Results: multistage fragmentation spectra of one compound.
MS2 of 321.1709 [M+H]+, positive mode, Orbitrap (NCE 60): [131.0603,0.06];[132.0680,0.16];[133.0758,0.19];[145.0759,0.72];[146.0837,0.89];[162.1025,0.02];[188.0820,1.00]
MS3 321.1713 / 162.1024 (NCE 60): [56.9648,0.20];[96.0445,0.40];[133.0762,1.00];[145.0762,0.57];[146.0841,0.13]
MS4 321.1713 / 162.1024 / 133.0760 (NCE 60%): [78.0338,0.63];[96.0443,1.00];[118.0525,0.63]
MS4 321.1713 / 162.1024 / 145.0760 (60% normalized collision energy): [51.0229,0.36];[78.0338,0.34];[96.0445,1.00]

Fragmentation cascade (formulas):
C19H21N4O+, minus C10H9NO gives C9H12N3+, minus CH3N gives C8H9N2+
C19H21N4O+, minus C10H9NO gives C9H12N3+, minus H3N gives C9H9N2+
formula	C19H20N4O
smiles	Cc1nc2ccccn2c1CNC(=O)NCC1Cc2ccccc21
